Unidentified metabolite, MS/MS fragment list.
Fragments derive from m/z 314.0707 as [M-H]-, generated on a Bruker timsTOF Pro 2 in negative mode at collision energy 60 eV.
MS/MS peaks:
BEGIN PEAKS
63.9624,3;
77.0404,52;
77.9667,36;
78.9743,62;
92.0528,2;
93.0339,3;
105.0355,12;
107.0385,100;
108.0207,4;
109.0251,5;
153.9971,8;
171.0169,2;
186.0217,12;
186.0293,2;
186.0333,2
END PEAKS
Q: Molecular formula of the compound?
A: C13H17NO6S
Q: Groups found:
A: carboxylic acid; methoxy; sulfonamide; benzene ring
Q: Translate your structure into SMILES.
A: COc1ccccc1S(=O)(=O)NC1(C(=O)O)CCOCC1
